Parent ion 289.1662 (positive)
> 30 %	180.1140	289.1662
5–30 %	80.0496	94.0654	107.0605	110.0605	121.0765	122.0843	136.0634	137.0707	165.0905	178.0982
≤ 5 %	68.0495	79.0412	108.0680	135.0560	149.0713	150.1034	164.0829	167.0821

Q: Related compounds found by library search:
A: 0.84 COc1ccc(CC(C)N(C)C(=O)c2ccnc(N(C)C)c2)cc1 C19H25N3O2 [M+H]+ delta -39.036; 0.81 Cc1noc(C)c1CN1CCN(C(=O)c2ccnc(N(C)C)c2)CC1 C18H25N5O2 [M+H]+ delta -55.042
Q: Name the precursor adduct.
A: [M+H]+
Q: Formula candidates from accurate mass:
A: C15H20N4O2 (+1.0 ppm), C12H24ClF3N2 (+3.2 ppm), C13H25N2O3P (-4.7 ppm); 15 CHNOPSFCl formulas within 10 ppm
Q: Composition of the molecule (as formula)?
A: C15H20N4O2
Q: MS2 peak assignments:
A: 180.1140 C9H14N3O+; 178.0982 C9H12N3O+; 122.0843 C7H10N2+
Q: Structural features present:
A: amide, pyridine
Q: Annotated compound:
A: N-[(3,5-dimethyl-1,2-oxazol-4-yl)methyl]-2-(dimethylamino)-N-methylpyridine-4-carboxamide
Q: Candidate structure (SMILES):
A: Cc1noc(C)c1CN(C)C(=O)c1ccnc(N(C)C)c1
Q: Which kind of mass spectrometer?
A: Bruker timsTOF Pro 2
Q: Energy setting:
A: stepped 20/40/60 eV
Q: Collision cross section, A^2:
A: 165.3
